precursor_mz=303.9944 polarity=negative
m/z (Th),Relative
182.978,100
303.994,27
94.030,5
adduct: [M-H]-
formula: C13H8ClN3O2S
smiles: c1c[nH]c(=O)c(C(=O)Nc2nc3c(Cl)cccc3s2)c1
instrument: Orbitrap ID-X, MSn scans merged into one pseudo-MS2
collision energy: stepped or merged NCE 20/40/45/60
